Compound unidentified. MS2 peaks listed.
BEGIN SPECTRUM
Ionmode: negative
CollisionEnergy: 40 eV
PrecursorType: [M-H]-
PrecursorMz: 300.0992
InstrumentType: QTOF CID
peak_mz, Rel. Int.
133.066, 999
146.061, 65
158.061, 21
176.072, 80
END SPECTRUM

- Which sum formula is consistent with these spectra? C15H15N3O4
- Candidate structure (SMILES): c1ccc2c(c1)CC(C(=O)Nc1ccn(CC(=O)O)n1)CO2
